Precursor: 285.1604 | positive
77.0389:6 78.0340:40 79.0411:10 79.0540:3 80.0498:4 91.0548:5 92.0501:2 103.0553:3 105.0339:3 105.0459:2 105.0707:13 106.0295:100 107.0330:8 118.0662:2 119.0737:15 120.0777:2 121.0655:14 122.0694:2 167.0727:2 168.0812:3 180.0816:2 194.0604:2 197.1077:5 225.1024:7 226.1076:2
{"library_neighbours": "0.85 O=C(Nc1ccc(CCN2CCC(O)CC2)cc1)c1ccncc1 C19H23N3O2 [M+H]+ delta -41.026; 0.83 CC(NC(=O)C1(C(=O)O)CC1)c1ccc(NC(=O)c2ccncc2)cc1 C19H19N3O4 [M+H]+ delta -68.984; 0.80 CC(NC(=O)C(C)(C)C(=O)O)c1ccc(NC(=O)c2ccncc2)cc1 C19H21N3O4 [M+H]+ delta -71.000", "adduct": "[M+H]+", "neutral_mass": "284.1525", "formula": "C17H20N2O2", "smiles": "CC(C)OCc1cccc(CNC(=O)c2ccncc2)c1", "name": "N-({3-[(propan-2-yloxy)methyl]phenyl}methyl)pyridine-4-carboxamide", "instrument": "Bruker timsTOF Pro 2", "collision_energy": "40 eV", "ccs": "167.5"}
